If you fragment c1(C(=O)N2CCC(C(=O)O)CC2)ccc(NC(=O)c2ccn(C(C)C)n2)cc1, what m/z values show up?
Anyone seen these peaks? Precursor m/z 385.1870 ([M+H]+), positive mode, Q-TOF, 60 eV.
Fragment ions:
95.0248:100 121.0290:11 137.0717:47
